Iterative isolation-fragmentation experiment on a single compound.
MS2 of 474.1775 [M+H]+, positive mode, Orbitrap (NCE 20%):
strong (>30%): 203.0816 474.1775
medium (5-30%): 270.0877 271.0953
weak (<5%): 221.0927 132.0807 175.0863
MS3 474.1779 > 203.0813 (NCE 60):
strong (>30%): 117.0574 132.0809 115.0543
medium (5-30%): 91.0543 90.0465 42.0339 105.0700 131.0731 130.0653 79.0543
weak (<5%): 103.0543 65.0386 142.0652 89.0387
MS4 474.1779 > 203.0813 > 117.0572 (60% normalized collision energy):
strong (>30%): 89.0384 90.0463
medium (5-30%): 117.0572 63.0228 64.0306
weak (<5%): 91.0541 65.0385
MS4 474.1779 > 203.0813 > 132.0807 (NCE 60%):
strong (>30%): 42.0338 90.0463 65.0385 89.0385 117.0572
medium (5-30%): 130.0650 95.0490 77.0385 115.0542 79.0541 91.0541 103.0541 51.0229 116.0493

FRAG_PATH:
C25H24N5O5+ -(C14H13N3O3)-> C11H11N2O2+ -(C3H4NO2)-> C8H7N+
C25H24N5O5+ -(C14H13N3O3)-> C11H11N2O2+ -(C2HNO2)-> C9H10N+
1. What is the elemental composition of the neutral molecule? C25H23N5O5
2. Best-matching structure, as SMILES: Cc1cc(-c2cc(C(=O)NCc3cccc(C4(C)NC(=O)NC4=O)c3)c3c(C)noc3n2)c(C)o1
